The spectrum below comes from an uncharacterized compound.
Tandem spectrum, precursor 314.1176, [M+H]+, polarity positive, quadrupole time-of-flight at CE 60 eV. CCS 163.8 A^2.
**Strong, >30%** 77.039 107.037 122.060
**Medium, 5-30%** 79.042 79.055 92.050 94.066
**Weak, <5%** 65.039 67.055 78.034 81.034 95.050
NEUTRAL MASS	313.1096
PRECURSOR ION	C13H20N3O4S+
FRAGMENTS	122.060 C7H8NO+; 107.037 C6H5NO+; 77.039 C6H5+
FORMULA	C13H19N3O4S
RDBE	6
SMILES	n1c(CNC(=O)N2CCCS(=O)(=O)CC2)cccc1OC
